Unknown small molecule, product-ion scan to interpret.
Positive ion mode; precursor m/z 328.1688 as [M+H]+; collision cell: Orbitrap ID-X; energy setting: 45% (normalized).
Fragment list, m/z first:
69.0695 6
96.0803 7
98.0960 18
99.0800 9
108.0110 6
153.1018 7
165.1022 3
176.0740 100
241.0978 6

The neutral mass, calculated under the [M+H]+ assumption, is 328.1688 - 1.0073 = 327.1615 Da.
Only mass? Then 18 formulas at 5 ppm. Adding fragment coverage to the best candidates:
C15H25N3O3S -0.4 ppm, 96%
C13H19F2N7O -1.2 ppm, 93%
C9H26N7O2PS +2.7 ppm, 94%
Chosen: C15H25N3O3S. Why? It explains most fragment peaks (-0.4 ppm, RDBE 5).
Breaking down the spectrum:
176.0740 C7H14NO2S+, loss of C8H12N2O
153.1018 C8H13N2O+, loss of C7H13NO2S
108.0110 C2H6NO2S+, loss of C13H20N2O
98.0960 C6H12N+, loss of C9H14N2O3S
96.0803 C6H10N+, loss of C9H16N2O3S
Substructures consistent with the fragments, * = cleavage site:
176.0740 *CC1CCN(S(C)(=O)=O)CC1
153.1018 *n1nc(C(C)(C)C)ccc1=O
98.0960 *CC1CCN(*)CC1
96.0803 *CC1CCN(*)CC1
The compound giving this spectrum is 6-tert-butyl-2-[(1-methanesulfonylpiperidin-4-yl)methyl]-2,3-dihydropyridazin-3-one, C15H25N3O3S, SMILES CC(C)(C)c1ccc(=O)n(CC2CCN(S(C)(=O)=O)CC2)n1.
